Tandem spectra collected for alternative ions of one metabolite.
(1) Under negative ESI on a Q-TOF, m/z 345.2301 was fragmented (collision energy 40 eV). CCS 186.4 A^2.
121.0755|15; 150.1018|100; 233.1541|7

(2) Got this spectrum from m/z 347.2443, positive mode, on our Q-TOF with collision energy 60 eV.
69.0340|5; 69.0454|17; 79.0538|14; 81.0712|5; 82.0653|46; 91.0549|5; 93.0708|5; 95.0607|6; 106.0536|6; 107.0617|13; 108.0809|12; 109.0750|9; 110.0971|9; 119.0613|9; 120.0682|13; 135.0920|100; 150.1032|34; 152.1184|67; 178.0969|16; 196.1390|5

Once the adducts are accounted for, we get 346.2374 from 345.2301 as [M-H]-, 346.2370 from 347.2443 as [M+H]+.
{"formula": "C19H30N4O2", "fragments": "from the [M-H]- precursor, 233.1541 C15H21O2-; 150.1018 C8H12N3-; 121.0755 C7H9N2-", "smiles": "O=C(C1CCOC1CC1CCNCC1)N1CCC(c2ncc[nH]2)CC1"}
